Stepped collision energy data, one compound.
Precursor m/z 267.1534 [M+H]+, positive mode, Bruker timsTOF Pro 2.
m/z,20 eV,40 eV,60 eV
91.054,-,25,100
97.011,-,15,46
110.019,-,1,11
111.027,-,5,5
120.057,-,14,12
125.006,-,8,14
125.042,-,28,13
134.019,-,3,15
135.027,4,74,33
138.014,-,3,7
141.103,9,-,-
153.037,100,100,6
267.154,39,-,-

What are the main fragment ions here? 153.037 C8H9OS+; 135.027 C8H7S+; 134.019 C8H6S+; 125.042 C7H9S+; 110.019 C6H6S+. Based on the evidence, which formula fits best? C14H22N2OS. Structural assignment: CNCC1CCN(C(=O)c2sccc2C(C)C)C1.
